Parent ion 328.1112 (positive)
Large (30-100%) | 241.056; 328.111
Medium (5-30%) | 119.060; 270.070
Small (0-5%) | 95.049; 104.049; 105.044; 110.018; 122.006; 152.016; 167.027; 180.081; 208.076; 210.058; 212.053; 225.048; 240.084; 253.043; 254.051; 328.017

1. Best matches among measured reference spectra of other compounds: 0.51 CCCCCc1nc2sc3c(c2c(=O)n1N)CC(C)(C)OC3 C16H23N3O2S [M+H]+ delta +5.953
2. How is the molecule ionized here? [M+H]+
3. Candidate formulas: C17H17N3O2S (-0.7 ppm), C9H21N5O4S2 (+1.3 ppm), C14H18FN3O3S (-4.2 ppm), C11H19ClF5NO2 (+4.5 ppm); 29 CHNOPSFCl formulas within 5 ppm
4. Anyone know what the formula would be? C17H17N3O2S
5. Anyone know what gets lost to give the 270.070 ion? C3H6O
6. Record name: 3-amino-6,6-dimethyl-2-phenyl-3,5,6,8-tetrahydro-4H-pyrano[4',3':4,5]thieno[2,3-d]pyrimidin-4-one
7. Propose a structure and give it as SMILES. CC1(C)Cc2c(sc3nc(-c4ccccc4)n(N)c(=O)c23)CO1
8. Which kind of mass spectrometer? Orbitrap ID-X
9. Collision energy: NCE 15/20/45/60 merged
